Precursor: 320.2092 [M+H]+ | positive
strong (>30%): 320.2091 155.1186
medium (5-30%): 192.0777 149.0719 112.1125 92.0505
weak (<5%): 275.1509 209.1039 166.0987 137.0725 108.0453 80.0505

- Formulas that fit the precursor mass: C14H30N3O3P (-1.7 ppm), C16H25N5O2 (+3.4 ppm), C16H33NOS2 (+4.9 ppm), C11H25F4N5O (+7.5 ppm); 12 CHNOPSFCl formulas within 10 ppm
- Which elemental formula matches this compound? C16H25N5O2
- Annotate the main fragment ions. 192.0777 C9H10N3O2+, 155.1186 C8H15N2O+, 149.0719 C8H9N2O+, 112.1125 C7H14N+, 92.0505 C6H6N+
- Which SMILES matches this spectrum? CN(C)C1CCC(NC(=O)N2CCc3c(ncn(C)c3=O)C2)C1
- MS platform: Bruker timsTOF Pro 2
- Collision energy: 20/40/60 eV combined
- CCS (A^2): 182.4
